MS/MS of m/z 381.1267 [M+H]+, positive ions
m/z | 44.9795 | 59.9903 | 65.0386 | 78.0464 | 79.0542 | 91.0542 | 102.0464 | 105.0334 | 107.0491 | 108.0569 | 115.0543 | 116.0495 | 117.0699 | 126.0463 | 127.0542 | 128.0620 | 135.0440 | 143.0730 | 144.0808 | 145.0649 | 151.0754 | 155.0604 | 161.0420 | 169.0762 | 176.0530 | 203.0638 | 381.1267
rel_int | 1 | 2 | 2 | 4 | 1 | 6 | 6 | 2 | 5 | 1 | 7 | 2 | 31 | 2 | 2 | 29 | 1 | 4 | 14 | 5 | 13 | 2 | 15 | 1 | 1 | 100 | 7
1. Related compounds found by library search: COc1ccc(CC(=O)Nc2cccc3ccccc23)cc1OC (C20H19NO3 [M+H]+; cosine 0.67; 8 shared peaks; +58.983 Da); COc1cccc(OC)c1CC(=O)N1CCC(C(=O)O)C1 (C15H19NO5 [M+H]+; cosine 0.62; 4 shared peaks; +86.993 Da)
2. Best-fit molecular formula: C21H20N2O3S
3. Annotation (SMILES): COc1ccc(CC(=O)Nc2nc3c(s2)CCc2ccccc2-3)cc1OC
4. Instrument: Orbitrap ID-X, MSn scans merged into one pseudo-MS2
5. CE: stepped or merged NCE 20/30/40/60
